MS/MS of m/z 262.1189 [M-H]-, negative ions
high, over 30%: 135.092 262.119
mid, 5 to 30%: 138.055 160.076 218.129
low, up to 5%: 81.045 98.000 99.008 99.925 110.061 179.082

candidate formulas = C7H18N7O2P (+0.8 ppm), C8H17F4N3O2 (+1.8 ppm), C11H19F2N3S (-2.3 ppm), C13H17N3O3 (-3.1 ppm), C13H20ClF2N (+3.6 ppm); 6 CHNOPSFCl formulas within 5 ppm
formula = C13H17N3O3
smiles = Cc1c(C2C(C(=O)O)CC(=O)N2C2CC2)cnn1C
instrument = Orbitrap ID-X
collision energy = NCE 30
